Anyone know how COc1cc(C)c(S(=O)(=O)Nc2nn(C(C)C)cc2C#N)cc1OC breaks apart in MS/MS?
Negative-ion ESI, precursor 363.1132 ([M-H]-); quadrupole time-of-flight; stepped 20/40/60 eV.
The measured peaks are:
106.028=4 108.022=3 109.029=3 120.023=4 134.073=4 135.045=10 136.017=4 151.041=19 198.047=5 199.008=9 215.039=6 241.074=6 269.105=8 305.036=6 321.067=7 333.067=6 347.082=5 348.091=8 363.114=100.
